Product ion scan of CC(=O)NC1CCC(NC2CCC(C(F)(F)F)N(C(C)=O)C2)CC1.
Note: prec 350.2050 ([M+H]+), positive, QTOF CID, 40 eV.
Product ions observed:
[141.0639|0.12 141.1029|1.00[C7H13N2O+] 147.0196|0.11 282.0585|0.11]
